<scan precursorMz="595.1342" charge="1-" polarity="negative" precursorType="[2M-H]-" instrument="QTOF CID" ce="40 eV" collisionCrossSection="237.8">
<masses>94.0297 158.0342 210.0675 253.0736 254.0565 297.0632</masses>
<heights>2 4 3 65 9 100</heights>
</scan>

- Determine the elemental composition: C14H10N4O4
- Peak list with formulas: 297.0632 C14H9N4O4-; 253.0736 C13H9N4O2-; 158.0342 C8H4N3O-
- Which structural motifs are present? amide; benzene ring; pyridine
- SMILES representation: O=C(Nc1ccc(-c2noc(=O)[nH]2)cc1)c1ccc(O)nc1
- Identified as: 6-hydroxy-N-[4-(5-oxo-4,5-dihydro-1,2,4-oxadiazol-3-yl)phenyl]pyridine-3-carboxamide
